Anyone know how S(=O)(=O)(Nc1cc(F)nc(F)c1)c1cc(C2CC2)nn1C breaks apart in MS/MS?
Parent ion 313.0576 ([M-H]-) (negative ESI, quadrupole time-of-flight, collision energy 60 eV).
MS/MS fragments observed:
mz = [88.0074,107.0051,108.0129,114.0142,122.0483,127.0113,128.0192,129.0267,154.0218,167.0303,192.0265,206.0551,233.0660]
intensity = [37,9,19,2,4,99,100,24,2,4,3,2,5]
CCS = 165.5
